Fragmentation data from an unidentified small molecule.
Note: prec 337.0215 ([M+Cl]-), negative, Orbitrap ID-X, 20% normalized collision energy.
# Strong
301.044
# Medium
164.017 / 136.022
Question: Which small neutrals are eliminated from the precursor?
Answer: ClH (hydrogen chloride) to 301.044
Question: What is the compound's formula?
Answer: C15H11FN2O2S
Question: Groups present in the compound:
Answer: amide, benzene ring, thiazole, aryl fluoride
Question: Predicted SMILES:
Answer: O=C(Cn1c(=O)sc2ccccc21)Nc1cccc(F)c1
